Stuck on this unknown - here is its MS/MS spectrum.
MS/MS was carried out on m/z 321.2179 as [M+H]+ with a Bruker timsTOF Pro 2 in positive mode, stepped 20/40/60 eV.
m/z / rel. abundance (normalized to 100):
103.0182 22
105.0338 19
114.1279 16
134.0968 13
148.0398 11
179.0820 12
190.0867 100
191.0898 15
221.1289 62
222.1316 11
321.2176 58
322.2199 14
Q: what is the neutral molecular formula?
C18H28N2O3
Best-matching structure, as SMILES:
CC(C)NC(=O)c1ccc(C(=O)N(C)C(CO)C(C)(C)C)cc1
Putative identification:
N1-(1-hydroxy-3,3-dimethylbutan-2-yl)-N1-methyl-N4-(propan-2-yl)benzene-1,4-dicarboxamide
